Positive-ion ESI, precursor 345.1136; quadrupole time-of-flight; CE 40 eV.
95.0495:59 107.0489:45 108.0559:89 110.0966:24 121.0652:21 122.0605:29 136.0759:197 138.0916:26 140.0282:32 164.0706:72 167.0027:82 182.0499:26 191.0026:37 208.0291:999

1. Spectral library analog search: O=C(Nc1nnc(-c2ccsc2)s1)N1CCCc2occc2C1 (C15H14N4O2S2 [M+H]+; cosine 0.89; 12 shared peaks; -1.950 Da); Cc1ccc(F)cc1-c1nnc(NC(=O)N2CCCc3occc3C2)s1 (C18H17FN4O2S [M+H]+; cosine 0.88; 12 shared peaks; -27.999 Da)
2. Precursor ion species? [M+H]+
3. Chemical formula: C15H16N6O2S
4. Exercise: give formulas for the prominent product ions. 208.0291 C7H6N5OS+; 191.0026 C7H3N4OS+; 167.0027 C5H3N4OS+; 164.0706 C9H10NO2+; 136.0759 C8H10NO+; 107.0489 C7H7O+; 95.0495 C6H7O+
5. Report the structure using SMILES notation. Cc1[nH]ncc1-c1nnc(NC(=O)N2CCCc3occc3C2)s1
